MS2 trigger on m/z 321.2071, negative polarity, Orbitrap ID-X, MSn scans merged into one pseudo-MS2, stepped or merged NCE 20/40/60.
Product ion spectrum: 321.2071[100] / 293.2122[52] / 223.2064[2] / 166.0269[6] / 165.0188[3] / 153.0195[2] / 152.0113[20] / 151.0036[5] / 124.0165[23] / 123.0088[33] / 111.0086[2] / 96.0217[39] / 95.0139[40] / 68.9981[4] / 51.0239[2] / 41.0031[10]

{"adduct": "[M-H]-", "neutral_mass": "322.2144", "formula": "C19H30O4", "fragments": "293.2122 C18H29O3-, 124.0165 C6H4O3-, 123.0088 C6H3O3-, 96.0217 C5H4O2-, 95.0139 C5H3O2-", "np_class": "Polyketides; Aromatic polyketides; Benzoquinones", "smiles": "CCCCCCCCCCCCCC1=C(O)C(=O)C=C(O)C1=O", "name": "Rapanone", "reported_from": "Embelia ribes, Ardisia guianensis, Ardisia crenata and others"}
